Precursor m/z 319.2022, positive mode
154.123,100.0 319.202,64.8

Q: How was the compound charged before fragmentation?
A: [M+H]+
Q: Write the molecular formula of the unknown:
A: C18H26N2O3
Q: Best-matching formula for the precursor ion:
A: C18H27N2O3+
Q: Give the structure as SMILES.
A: COc1ccc(NC(=O)CCN2CCOC3CCCCC32)cc1
Q: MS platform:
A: Bruker timsTOF Pro 2
Q: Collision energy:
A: 20 eV
Q: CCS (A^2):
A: 181.2
